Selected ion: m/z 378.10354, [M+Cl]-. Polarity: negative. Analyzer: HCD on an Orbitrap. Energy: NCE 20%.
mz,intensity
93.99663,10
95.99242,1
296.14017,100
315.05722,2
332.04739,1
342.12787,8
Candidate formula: C18H21N3O2S. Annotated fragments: 342.12787 C18H20N3O2S-; 296.14017 C17H18N3O2-. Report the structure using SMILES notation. Cc1cccc2cc(C(=O)N3CSCC3C(=O)NCC3CC3)[nH]c12.
